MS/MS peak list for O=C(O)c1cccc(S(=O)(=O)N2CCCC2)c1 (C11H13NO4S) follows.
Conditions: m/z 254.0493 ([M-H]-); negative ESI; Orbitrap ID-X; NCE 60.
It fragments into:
(63.9619, 100);(64.9697, 83);(134.0275, 36)
